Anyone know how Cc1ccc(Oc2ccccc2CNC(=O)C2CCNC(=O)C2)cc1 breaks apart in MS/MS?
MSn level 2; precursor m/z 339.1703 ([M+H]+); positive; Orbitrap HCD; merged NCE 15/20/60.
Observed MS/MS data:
91.0541/7
126.0546/2
141.0698/8
153.0698/5
154.0776/19
155.0812/2
167.0856/3
169.1012/10
178.0778/4
179.0856/7
181.0649/9
182.0727/13
197.0960/100
339.1705/6
